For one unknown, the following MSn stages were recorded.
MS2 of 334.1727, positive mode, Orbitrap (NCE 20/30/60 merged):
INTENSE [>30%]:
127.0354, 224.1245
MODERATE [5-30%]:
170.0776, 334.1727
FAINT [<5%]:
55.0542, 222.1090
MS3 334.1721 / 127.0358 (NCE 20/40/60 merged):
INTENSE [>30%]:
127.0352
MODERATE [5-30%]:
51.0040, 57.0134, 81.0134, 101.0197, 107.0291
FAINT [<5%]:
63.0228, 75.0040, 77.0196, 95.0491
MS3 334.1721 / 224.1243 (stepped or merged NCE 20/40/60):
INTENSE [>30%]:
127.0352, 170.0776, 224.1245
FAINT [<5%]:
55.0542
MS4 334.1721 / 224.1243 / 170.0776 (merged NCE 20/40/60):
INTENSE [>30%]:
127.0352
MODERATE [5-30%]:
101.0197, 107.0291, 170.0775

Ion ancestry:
C18H22F2N3O+, minus C11H17N3O gives C7H5F2+
C18H22F2N3O+, minus C5H6N2O gives C13H16F2N+, minus C4H6 gives C9H10F2N+
ADDUCT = [M+H]+
FORMULA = C18H21F2N3O
SMILES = Cc1cnc(OCC2CCCN(Cc3cc(F)cc(F)c3)C2)nc1
